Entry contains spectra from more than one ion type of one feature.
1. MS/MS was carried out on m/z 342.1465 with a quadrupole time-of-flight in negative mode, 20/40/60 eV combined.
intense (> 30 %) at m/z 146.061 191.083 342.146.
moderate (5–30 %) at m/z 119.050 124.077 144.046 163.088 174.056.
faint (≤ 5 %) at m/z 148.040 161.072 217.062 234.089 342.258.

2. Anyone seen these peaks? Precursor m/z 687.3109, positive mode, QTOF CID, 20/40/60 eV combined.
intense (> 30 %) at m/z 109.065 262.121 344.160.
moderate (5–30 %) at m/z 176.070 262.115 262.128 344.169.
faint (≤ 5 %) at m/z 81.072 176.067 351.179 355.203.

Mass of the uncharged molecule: 343.1538 from 342.1465 as [M-H]-; 343.1518 from 687.3109 as [2M+H]+.
1. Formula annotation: C18H21N3O4
2. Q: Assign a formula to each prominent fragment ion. from the [2M+H]+ precursor, 344.160 C18H22N3O4+, 176.070 C10H10NO2+, 109.065 C7H9O+
3. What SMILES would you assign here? Cc1ccc(C(C)NC(=O)NC(C)c2ccc3c(c2)NC(=O)CO3)o1
